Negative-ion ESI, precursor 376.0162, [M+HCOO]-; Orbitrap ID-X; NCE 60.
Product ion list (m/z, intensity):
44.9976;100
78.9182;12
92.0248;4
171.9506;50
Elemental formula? C12H10BrN7
Substructures: pyridine, pyrimidine, aryl bromide
Any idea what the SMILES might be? Brc1cnc(NCc2cn(-c3ccncc3)nn2)nc1
